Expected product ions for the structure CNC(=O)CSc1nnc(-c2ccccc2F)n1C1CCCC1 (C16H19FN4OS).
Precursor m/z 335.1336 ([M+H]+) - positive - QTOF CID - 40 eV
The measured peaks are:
71.9903 5 C2H2NS+
76.0218 2 C2H6NS+
86.0062 2 C3H4NS+
104.0171 7 C3H6NOS+
121.0328 4
121.0445 2
122.0406 29
123.0245 5
128.0284 3
149.0517 89
164.0621 20 C8H7FN3+
177.0464 5
179.0083 33 C8H4FN2S+
194.0196 3 C8H5FN3S+
196.0348 2 C8H7FN3S+
208.0349 100 C9H7FN3S+
210.0321 7
236.0298 98 C10H7FN3OS+
238.0266 7
249.0612 7 C11H10FN4S+
Collision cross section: 176.2
